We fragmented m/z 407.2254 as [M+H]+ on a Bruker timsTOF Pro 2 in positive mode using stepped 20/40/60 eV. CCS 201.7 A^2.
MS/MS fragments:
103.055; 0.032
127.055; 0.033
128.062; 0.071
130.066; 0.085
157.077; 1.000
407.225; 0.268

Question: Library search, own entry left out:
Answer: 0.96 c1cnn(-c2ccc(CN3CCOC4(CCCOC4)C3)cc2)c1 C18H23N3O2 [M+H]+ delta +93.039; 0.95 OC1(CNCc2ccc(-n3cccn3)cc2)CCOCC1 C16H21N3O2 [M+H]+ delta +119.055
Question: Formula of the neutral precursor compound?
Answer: C24H27FN4O
Question: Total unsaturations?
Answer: 13
Question: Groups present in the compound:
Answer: amide; tertiary amine; benzene ring; piperidine; pyrazole; aryl fluoride
Question: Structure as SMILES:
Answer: Cc1ccc(CNC(=O)C2CCN(Cc3ccc(-n4cccn4)cc3)CC2)cc1F
